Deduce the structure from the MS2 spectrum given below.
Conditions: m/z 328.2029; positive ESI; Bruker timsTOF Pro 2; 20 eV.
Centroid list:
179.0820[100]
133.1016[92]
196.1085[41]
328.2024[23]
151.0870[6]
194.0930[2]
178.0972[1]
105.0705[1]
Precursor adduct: [M+H]+. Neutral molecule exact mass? 327.1947. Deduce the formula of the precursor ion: C19H26N3O2+. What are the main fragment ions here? 196.1085 C9H14N3O2+, 179.0820 C9H11N2O2+, 151.0870 C8H11N2O+, 133.1016 C10H13+. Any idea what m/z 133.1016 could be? C10H13+. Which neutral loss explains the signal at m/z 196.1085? C10H12. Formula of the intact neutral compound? C19H25N3O2. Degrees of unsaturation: 9. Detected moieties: amide; benzene ring; pyrazole. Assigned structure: Cc1cccc(C(C)NC(=O)c2cn(C)nc2C2CCOC2)c1C.
